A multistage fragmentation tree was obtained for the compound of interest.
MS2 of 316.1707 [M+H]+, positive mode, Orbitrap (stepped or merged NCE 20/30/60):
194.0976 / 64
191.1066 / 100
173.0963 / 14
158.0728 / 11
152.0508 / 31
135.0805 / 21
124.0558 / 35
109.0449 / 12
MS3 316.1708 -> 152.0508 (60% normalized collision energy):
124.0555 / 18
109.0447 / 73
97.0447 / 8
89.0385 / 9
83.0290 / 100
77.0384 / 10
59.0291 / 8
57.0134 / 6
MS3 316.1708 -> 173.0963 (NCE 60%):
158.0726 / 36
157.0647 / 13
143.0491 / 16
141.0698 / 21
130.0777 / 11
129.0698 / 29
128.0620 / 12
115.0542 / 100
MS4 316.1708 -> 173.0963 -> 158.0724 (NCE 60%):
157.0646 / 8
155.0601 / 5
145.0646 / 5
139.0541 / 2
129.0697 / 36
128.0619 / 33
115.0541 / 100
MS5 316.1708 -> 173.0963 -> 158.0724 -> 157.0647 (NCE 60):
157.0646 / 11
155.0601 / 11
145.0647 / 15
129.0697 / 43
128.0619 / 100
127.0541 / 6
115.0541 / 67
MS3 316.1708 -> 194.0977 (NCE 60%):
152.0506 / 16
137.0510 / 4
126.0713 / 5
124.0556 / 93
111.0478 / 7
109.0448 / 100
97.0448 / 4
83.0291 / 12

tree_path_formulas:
C19H23FNO2+ -(C11H16O)-> C8H7FNO+
C19H23FNO2+ -(C7H10FNO)-> C12H13O+ -(CH3)-> C11H10O+ -(H)-> C11H9O+
C19H23FNO2+ -(C8H10O)-> C11H13FNO+
1. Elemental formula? C19H22FNO2
2. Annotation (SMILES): COc1ccc(CCCC(=O)Nc2cccc(F)c2C)c(C)c1
3. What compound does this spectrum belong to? N-(3-fluoro-2-methylphenyl)-4-(4-methoxy-2-methylphenyl)butanamide
